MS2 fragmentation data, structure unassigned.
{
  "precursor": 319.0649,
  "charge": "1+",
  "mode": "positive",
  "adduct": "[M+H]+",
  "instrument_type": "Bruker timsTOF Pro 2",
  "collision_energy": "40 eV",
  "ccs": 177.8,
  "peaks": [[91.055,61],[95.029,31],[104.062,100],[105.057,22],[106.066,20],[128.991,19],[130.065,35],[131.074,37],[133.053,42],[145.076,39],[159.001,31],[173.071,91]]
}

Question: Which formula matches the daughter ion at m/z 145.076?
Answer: C9H9N2+
Question: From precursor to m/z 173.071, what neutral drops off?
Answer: C6H4ClFO
Question: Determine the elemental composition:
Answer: C16H12ClFN2O2
Question: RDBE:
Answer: 11
Question: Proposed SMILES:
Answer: N#CCc1ccc(NC(=O)COc2ccc(F)cc2Cl)cc1
